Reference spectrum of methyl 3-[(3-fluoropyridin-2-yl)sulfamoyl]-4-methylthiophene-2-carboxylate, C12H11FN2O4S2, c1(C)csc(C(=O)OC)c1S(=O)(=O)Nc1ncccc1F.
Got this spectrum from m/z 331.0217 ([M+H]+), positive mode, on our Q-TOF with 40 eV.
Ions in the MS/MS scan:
Intense (> 30 %) | 139.993 191.062 218.979 [C7H7O4S2+] 235.034
Moderate (5–30 %) | 96.025 [C5H3FN+] 111.999 155.017 207.039
